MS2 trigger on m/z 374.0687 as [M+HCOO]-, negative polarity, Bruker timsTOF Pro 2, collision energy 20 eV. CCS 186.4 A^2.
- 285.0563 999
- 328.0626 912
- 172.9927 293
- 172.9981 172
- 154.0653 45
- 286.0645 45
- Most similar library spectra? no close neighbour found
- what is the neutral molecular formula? C14H17Cl2N3O2
- Substructures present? amide; urea; benzene ring; pyrrolidine; aryl chloride
- Give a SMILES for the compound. CC(C(=O)NC1CCN(C(N)=O)C1)c1ccc(Cl)c(Cl)c1
